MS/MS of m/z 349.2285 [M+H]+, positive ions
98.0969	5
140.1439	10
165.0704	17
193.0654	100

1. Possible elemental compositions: C23H28N2O (+3.0 ppm), C20H32N2OS (-6.6 ppm), C16H25FN8 (+7.5 ppm), C17H33ClN2O3 (+9.3 ppm); 20 CHNOPSFCl formulas within 10 ppm
2. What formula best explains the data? C23H28N2O
3. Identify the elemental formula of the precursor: C23H29N2O+
4. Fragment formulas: 193.0654 C14H9O+; 165.0704 C13H9+; 140.1439 C9H18N+
5. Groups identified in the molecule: amide; tertiary amine; benzene ring; piperidine
6. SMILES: CCCCN1CCC(NC(=O)c2ccc3c(c2)Cc2ccccc2-3)CC1
7. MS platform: Bruker timsTOF Pro 2
8. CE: 40 eV
9. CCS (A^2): 196.0
